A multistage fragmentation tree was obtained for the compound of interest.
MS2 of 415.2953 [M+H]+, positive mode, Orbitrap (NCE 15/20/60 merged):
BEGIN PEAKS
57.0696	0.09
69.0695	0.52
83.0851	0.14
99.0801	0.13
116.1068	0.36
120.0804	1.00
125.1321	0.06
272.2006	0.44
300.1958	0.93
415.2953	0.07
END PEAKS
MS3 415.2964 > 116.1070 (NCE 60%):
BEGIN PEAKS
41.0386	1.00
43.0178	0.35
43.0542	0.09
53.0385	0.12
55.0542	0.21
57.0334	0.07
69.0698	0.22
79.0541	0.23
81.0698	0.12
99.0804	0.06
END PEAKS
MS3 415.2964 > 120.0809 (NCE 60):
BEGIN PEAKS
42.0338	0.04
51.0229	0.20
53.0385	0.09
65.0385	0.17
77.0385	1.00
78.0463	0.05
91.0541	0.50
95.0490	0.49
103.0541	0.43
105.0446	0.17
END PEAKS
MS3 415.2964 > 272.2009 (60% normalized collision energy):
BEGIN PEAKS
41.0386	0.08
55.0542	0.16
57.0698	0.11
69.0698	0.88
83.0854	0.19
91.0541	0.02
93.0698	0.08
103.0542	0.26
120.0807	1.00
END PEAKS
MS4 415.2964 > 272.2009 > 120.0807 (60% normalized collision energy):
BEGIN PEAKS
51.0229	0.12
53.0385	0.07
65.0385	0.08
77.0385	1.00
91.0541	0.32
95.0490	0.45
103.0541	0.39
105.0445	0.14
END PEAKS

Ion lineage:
C25H39N2O3+ -(C19H25NO2)-> C6H14NO+
C25H39N2O3+ -(C17H29NO3)-> C8H10N+
C25H39N2O3+ -(C7H13NO2)-> C18H26NO+ -(C10H16O)-> C8H10N+
Q: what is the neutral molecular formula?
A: C25H38N2O3
Q: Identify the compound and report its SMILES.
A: CC(C)C1CCC(C(=O)NC(Cc2ccccc2)C(=O)NCC2CCOCC2)CC1
Q: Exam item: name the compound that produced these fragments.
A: trans-N-[(2R)-1-(oxan-4-ylmethylamino)-1-oxo-3-phenylpropan-2-yl]-4-propan-2-ylcyclohexane-1-carboxamide
